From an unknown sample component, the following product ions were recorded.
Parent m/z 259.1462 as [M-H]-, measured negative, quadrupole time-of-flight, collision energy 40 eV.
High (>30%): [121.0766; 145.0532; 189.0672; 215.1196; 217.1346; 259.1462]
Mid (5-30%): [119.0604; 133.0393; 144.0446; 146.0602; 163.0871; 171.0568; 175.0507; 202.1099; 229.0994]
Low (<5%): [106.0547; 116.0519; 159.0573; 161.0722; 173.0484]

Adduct [M-H]- -> M = 259.1462 + 1.0073 = 260.1535 Da
Mass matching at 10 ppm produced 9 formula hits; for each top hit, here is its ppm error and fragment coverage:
C8H20N8S +1.2 ppm, 74%
C15H20N2O2 +3.8 ppm, 100%
C10H21ClN6 +7.1 ppm, 77%
C8H17FN8O +9.8 ppm, 99%
Result: C15H20N2O2 explains the most MS/MS signal at +3.8 ppm, RDBE 7.
Formulas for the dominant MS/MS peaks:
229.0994 C13H13N2O2-, loss of C2H6
217.1346 C13H17N2O-, loss of C2H2O
215.1196 C13H15N2O-, loss of C2H4O
189.0672 C10H9N2O2-, loss of C5H10
146.0602 C9H8NO-, loss of C6H11NO
145.0532 C9H7NO-, loss of C6H12NO
144.0446 C9H6NO-, loss of C6H13NO
121.0766 C7H9N2-, loss of C8H10O2
119.0604 C7H7N2-, loss of C8H12O2
Conclusion: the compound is CCC(C)(C)NC(=O)c1ccc2c(c1)CCC(=O)N2, formula C15H20N2O2.
